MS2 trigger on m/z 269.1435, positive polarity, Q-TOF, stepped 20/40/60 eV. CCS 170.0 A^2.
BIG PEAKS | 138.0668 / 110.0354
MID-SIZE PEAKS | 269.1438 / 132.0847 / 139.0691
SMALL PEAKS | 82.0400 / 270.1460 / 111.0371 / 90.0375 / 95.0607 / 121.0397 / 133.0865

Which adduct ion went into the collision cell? [M+H]+
Q: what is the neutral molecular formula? C12H20N4OS
Which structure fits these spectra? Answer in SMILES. CCn1cc(NC(=O)N2CC(C)SC(C)C2)cn1
